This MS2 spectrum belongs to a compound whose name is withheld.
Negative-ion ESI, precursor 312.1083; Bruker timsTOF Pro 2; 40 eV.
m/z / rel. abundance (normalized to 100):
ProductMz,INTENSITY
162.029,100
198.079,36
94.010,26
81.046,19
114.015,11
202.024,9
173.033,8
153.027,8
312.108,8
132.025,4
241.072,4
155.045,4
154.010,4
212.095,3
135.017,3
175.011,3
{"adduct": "[M-H]-", "formula": "C13H14F3N5O", "smiles": "Cn1nccc1C1OCCC1Nc1ccc(C(F)(F)F)nn1"}
